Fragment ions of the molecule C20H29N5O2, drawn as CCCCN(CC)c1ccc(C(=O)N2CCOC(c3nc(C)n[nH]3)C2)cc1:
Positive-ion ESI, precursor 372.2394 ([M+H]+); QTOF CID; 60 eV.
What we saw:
mz = [77.0393, 79.0549, 91.0548, 92.0501, 93.0706, 103.0551, 105.0576, 118.0657, 119.0730, 120.0813, 132.0813, 133.0891, 148.0762, 161.1201, 176.1075, 204.1388]
intensity = [4, 3, 3, 6, 3, 3, 7, 5, 6, 12, 3, 100, 25, 6, 4, 69]
